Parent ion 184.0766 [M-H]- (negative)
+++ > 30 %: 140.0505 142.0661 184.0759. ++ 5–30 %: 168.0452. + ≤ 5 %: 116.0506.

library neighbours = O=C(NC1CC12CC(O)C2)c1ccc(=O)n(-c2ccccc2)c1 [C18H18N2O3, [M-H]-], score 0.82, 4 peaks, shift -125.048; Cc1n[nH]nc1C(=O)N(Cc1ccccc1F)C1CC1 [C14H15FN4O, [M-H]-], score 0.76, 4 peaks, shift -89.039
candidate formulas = C12H11NO (-1.0 ppm), C4H13ClFN5 (-2.6 ppm)
formula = C12H11NO
fragments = 168.0452 C11H6NO-; 142.0661 C10H8N-; 140.0505 C10H6N-; 116.0506 C8H6N-
groups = ketone; benzene ring; indole
smiles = CC(=O)C=Cc1c[nH]c2ccccc12
instrument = Orbitrap ID-X, MSn scans merged into one pseudo-MS2
collision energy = NCE 20/40/60 merged
